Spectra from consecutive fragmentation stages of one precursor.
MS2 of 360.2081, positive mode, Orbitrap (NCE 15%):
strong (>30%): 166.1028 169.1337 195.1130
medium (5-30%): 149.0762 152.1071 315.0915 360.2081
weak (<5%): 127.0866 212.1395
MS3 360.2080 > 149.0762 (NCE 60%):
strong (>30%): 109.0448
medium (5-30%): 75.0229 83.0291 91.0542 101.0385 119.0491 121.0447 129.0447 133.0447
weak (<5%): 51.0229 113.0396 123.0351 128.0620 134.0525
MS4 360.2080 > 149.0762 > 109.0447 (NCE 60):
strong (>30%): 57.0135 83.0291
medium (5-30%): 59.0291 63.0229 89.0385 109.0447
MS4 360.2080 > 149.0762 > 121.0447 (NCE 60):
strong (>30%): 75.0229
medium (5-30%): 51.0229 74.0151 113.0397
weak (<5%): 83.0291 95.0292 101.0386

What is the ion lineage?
C20H27FN3O2+ -(C10H17N3O2)-> C10H10F+ -(C3H4)-> C7H6F+
C20H27FN3O2+ -(C10H17N3O2)-> C10H10F+ -(C2H4)-> C8H6F+
1. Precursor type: [M+H]+
2. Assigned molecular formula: C20H26FN3O2
3. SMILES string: O=C(NCC1(c2ccc(F)cc2)CC1)NC1CCN(C(=O)C2CC2)CC1
